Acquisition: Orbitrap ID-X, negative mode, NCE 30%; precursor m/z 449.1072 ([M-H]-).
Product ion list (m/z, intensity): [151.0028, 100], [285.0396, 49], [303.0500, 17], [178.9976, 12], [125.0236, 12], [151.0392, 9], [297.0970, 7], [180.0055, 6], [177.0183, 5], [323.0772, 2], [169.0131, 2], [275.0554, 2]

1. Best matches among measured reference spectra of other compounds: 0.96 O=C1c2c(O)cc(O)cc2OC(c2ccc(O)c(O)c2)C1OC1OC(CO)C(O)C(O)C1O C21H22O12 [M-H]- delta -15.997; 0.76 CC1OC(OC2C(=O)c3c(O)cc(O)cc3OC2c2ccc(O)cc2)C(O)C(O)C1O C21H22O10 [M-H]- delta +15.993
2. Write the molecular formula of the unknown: C21H22O11
3. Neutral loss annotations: C6H10O4 (an anhydro-deoxyhexose) to 303.0500
4. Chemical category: Phenylpropanoids and polyketides > Flavonoids > Flavonoid glycosides
5. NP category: Shikimates and Phenylpropanoids; Flavonoids
6. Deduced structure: CC1OC(OC2C(=O)c3c(O)cc(O)cc3OC2c2ccc(O)c(O)c2)C(O)C(O)C1O
7. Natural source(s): Smilax glabra, Vitis vinifera, Hypericum perforatum and 19 more
